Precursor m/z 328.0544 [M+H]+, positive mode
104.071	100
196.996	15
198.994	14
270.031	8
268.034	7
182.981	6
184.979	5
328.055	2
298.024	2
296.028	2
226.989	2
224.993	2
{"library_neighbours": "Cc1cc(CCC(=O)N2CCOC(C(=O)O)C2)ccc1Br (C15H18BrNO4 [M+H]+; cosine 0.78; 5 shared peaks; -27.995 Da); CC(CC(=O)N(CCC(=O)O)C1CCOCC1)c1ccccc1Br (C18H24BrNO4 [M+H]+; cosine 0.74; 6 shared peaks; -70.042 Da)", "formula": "C14H18BrNO3", "fragments": "268.034 C12H15BrNO+, 196.996 C9H10Br+, 104.071 C4H10NO2+", "name": "methyl (2S)-2-[3-(4-bromo-3-methylphenyl)propanamido]propanoate", "smiles": "COC(=O)C(C)NC(=O)CCc1ccc(Br)c(C)c1", "instrument": "Bruker timsTOF Pro 2", "collision_energy": "20 eV", "ccs": "164.2"}
